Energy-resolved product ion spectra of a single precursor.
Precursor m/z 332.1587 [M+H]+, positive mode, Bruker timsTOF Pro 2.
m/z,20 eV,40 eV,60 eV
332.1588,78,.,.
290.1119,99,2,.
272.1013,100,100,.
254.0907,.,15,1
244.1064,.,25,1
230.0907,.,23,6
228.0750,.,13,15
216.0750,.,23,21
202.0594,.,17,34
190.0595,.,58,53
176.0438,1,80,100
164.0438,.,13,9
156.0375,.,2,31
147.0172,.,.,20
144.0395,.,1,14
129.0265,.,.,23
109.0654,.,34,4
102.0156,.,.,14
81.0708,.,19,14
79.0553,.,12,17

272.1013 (C12H13F3N3O+) is most intense at low collision energy but is overtaken by 176.0438 (C6H5F3N3+) at high collision energy.
Write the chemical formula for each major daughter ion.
290.1119 C12H15F3N3O2+; 272.1013 C12H13F3N3O+; 254.0907 C12H11F3N3+; 244.1064 C11H13F3N3+; 230.0907 C10H11F3N3+; 228.0750 C10H9F3N3+; 216.0750 C9H9F3N3+; 202.0594 C8H7F3N3+
State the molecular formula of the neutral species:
C15H20F3N3O2
Compound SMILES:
O(C(=O)CC1CCCN(c2nccc(C(F)(F)F)n2)C1)C(C)C
